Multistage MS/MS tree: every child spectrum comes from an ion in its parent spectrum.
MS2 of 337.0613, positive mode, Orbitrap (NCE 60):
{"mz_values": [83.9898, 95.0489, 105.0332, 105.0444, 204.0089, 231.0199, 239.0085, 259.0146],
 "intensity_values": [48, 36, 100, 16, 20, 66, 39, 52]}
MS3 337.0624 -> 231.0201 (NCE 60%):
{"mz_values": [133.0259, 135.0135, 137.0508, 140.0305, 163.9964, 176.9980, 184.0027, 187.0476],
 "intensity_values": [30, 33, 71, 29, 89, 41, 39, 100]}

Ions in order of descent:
C16H12F3N2OS+ -(C7H6O)-> C9H6F3N2S+
Which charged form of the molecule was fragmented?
[M+H]+
Which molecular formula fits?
C16H11F3N2OS
Annotated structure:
Cc1cc(C(F)(F)F)nc2sc(C(=O)c3ccccc3)c(N)c12
